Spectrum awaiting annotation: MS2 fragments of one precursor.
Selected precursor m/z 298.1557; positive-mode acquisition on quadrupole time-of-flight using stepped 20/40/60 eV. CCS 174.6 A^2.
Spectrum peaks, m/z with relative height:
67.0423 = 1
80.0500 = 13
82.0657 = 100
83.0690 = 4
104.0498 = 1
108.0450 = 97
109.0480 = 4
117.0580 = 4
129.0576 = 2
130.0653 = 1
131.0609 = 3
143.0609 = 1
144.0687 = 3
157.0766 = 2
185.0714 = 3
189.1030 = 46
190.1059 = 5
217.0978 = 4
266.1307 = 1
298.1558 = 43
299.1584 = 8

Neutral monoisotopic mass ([M+H]+): 298.1557 - 1.0073 = 297.1484 Da
Taking C17H19N3O2 from the 22 candidates at 10 ppm (+2.3 ppm error, RDBE 10).
Product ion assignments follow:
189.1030 C11H13N2O+, loss of C6H7NO
117.0580 C8H7N+, loss of C9H13N2O2
108.0450 C6H6NO+, loss of C11H14N2O
82.0657 C5H8N+, loss of C12H12N2O2
80.0500 C5H6N+, loss of C12H14N2O2
Portions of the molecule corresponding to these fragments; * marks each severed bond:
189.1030 *Nc1ccc2c(ccn2CCOC)c1
117.0580 *c1ccc2c(ccn2*)c1
108.0450 *C(=O)c1cccn1C
82.0657 *c1cccn1C
ID: COCCn1ccc2cc(NC(=O)c3cccn3C)ccc21  FORMULA: C17H19N3O2
